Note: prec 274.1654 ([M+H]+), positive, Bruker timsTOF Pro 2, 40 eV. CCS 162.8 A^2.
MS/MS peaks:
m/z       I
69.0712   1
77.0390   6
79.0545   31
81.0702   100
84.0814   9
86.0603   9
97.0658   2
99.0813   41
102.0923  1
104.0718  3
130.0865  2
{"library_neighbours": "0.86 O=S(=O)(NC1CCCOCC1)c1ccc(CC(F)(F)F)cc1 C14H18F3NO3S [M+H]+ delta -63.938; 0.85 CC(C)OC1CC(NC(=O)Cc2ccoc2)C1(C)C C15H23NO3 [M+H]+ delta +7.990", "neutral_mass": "273.1576", "formula": "C13H23NO5", "fragments": "104.0718 C4H10NO2+; 99.0813 C6H11O+; 86.0603 C4H8NO+; 84.0814 C5H10N+; 81.0702 C6H9+; 79.0545 C6H7+; 77.0390 C6H5+", "groups": "carboxylic acid, amide", "smiles": "CC(OCC1CCCCO1)C(=O)NC(C)(C)C(=O)O"}
